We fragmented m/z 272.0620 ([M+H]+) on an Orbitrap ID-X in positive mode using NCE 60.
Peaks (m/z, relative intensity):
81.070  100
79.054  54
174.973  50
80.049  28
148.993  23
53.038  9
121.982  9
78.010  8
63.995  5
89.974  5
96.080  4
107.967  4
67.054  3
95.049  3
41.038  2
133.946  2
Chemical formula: C11H14ClN3OS
Which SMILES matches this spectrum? Cc1nsc(NC(=O)N2CC3CCCC32)c1Cl
